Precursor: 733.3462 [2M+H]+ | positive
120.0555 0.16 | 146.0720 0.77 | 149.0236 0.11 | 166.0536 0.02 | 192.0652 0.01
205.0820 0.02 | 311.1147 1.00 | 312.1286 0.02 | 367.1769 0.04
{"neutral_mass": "366.1692", "formula": "C20H22N4O3", "fragments": "367.1769 C20H23N4O3+, 311.1147 C16H15N4O3+, 149.0236 C8H5O3+, 146.0720 C8H8N3+, 120.0555 C6H6N3+", "rdbe": "12", "smiles": "CC(NC(=O)c1cccc(C(=O)OC(C)(C)C)c1)c1nnc2ccccn12", "name": "tert-butyl 3-[(1-{[1,2,4]triazolo[4,3-a]pyridin-3-yl}ethyl)carbamoyl]benzoate", "instrument": "Bruker timsTOF Pro 2", "collision_energy": "60 eV", "ccs": "265.0"}
